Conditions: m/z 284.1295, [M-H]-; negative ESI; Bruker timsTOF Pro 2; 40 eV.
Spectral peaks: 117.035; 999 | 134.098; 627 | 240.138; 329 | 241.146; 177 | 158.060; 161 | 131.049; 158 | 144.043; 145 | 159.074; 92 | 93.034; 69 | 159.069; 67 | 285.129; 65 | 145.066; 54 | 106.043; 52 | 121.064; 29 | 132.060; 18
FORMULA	C17H19NO3
SMILES	O=C(O)C12CCCC1CN(Cc1cc3ccccc3o1)C2
